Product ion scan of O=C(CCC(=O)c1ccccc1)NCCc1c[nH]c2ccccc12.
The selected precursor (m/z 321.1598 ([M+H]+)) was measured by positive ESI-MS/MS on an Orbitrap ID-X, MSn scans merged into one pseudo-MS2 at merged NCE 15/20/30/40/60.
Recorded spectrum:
105.0333 (1.00) [C7H5O+]; 161.0597 (0.82) [C10H9O2+]; 144.0806 (0.82) [C10H10N+]; 77.0384 (0.55) [C6H5+]; 133.0646 (0.44) [C9H9O+]; 95.0490 (0.36); 51.0229 (0.33); 115.0540 (0.18) [C9H7+]
